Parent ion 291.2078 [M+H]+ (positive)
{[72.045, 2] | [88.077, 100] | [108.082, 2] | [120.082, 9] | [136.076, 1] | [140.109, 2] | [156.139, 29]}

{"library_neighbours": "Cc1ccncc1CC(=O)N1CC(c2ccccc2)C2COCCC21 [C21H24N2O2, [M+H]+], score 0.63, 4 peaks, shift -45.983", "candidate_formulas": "C14H27FN2O3 (-0.2 ppm), C10H26N8S (+1.4 ppm), C16H31ClO2 (-2.5 ppm), C17H26N2O2 (+3.8 ppm), C14H30N2O2S (-7.8 ppm); 9 CHNOPSFCl formulas within 10 ppm", "formula": "C17H26N2O2", "rdbe": "6", "smiles": "COCCN(CC(=O)Nc1ccccc1C)C1CCCC1", "instrument": "Bruker timsTOF Pro 2", "collision_energy": "40 eV", "ccs": "169.6"}
